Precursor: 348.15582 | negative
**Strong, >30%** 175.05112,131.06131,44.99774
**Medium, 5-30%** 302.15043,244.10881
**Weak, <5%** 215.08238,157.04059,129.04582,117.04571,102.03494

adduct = [M+HCOO]-
candidate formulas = C13H25ClF3NO (-0.2 ppm), C16H21N3O3 (-2.2 ppm), C8H23ClFN7O2 (-3.2 ppm); 11 CHNOPSFCl formulas within 5 ppm
formula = C16H21N3O3
fragments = 302.15043 C16H20N3O3-, 244.10881 C13H14N3O2-, 131.06131 C8H7N2-, 117.04571 C7H5N2-
neutral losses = CH2O2 (formic acid from the adduct) to 302.15043
smiles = CCC(O)c1nc2ccccc2n1CC(=O)N1CCOCC1
instrument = Orbitrap ID-X, MSn scans merged into one pseudo-MS2
collision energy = merged NCE 15/20/40/60
